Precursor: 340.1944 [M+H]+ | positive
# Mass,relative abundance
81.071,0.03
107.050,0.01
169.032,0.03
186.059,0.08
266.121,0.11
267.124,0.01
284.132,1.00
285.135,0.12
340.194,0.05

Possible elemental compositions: C18H29NO3S (+0.9 ppm), C14H28F2N3O2P (-4.7 ppm), C15H31Cl2N3O (+8.0 ppm), C13H27F2N5OS (-9.8 ppm); 27 CHNOPSFCl formulas within 10 ppm. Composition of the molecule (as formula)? C18H29NO3S. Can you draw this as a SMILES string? CC(C)(C)OC1CC(NCc2ccc(S(C)(=O)=O)cc2)C1(C)C. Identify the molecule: 3-(tert-butoxy)-N-[(4-methanesulfonylphenyl)methyl]-2,2-dimethylcyclobutan-1-amine. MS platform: Bruker timsTOF Pro 2. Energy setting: 20 eV. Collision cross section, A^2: 189.7.
